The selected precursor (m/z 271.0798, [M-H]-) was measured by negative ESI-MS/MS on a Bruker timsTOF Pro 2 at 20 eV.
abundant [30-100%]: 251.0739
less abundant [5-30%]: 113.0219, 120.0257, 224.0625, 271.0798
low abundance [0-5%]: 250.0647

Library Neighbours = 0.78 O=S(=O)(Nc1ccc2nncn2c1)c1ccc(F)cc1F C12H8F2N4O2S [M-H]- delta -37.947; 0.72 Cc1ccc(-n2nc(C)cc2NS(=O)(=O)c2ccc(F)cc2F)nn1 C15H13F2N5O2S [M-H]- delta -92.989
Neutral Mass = 272.0874
Candidate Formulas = C14H10F2N4 (-1.0 ppm), C10H22Cl2N2S (-3.7 ppm), C9H8N10O (-4.3 ppm); 36 CHNOPSFCl formulas within 10 ppm
Formula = C14H10F2N4
Fragments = 251.0739 C14H8FN4-, 120.0257 C7H3FN-, 113.0219 C6H3F2-
Groups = benzene ring, pyridine, aryl fluoride
Smiles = N(Cc1ccc(F)cc1F)c1ccc2nccnc2n1
